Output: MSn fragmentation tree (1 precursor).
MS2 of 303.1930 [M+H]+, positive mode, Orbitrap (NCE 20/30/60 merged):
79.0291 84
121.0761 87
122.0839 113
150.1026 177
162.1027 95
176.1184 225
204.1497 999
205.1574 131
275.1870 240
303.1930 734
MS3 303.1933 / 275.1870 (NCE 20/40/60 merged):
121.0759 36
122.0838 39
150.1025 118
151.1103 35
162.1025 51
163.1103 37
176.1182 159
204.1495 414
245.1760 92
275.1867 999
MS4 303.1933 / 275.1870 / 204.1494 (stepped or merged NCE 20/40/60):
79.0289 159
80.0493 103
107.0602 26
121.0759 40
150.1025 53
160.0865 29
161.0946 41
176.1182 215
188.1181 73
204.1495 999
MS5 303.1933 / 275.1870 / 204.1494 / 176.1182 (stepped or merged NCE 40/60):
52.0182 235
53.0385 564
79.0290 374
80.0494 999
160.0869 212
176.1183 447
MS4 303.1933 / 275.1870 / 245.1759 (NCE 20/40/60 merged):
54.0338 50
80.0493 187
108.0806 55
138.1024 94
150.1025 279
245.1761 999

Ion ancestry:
C15H23N6O+, minus N2 gives C15H23N4O+, minus C3H5NO gives C12H18N3+, minus C2H4 gives C10H14N3+
C15H23N6O+, minus N2 gives C15H23N4O+, minus CH2O gives C14H21N4+
formula	C15H22N6O
smiles	CC(C)c1nccc(N2CCCC(n3cc(CO)nn3)C2)n1
